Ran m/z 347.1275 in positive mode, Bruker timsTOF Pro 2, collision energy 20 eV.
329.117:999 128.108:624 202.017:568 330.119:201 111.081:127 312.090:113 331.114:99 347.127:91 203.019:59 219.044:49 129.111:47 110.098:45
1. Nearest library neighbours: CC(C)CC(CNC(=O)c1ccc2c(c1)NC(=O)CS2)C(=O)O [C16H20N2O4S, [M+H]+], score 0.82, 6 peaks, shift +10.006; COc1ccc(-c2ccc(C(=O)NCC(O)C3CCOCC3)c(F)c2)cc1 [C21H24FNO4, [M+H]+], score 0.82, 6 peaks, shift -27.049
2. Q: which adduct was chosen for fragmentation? [M+H]+
3. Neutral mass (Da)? 346.1199
4. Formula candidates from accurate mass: C14H22N2O6S (+1.1 ppm), C17H18F4O3 (+2.9 ppm), C13H25F2O4PS (+6.6 ppm); 90 CHNOPSFCl formulas within 10 ppm
5. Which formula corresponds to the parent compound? C14H22N2O6S
6. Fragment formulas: 329.117 C14H21N2O5S+, 202.017 C7H8NO4S+, 128.108 C7H14NO+
7. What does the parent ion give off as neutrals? H2O (water) to 329.117
8. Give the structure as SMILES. Cc1oc(C)c(S(N)(=O)=O)c1C(=O)NCCC1(O)CCCOC1
9. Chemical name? N-[2-(3-hydroxyoxan-3-yl)ethyl]-2,5-dimethyl-4-sulfamoylfuran-3-carboxamide
